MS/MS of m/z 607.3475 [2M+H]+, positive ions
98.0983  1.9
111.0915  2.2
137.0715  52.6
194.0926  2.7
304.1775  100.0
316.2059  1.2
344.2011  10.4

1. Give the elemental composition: C15H21N5O2
2. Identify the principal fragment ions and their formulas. 304.1775 C15H22N5O2+, 137.0715 C7H9N2O+
3. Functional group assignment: amide; pyrazole
4. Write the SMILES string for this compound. Cc1nn(C)c(C)c1C(=O)N1CCCCCC1c1ncon1
5. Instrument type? Bruker timsTOF Pro 2
6. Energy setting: stepped 20/40/60 eV
7. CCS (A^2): 234.3
